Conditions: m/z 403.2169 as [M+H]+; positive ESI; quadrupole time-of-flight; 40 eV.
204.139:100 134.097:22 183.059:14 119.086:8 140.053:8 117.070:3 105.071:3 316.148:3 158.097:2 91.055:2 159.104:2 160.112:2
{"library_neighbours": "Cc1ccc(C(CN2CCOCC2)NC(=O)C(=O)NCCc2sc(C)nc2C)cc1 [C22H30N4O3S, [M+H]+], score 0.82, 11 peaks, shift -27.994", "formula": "C21H30N4O2S", "smiles": "Cc1ccc(C(CN2CCOCC2)NC(=O)NCCc2sc(C)nc2C)cc1"}
